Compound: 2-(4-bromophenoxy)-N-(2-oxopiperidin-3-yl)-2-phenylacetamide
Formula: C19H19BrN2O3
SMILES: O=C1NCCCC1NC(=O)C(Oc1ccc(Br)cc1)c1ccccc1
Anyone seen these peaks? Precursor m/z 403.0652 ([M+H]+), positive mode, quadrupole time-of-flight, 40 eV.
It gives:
mz,intensity,formula
70.066,13,C4H8N+
106.066,12,C7H8N+
203.119,100,C12H15N2O+
231.114,4,C13H15N2O2+
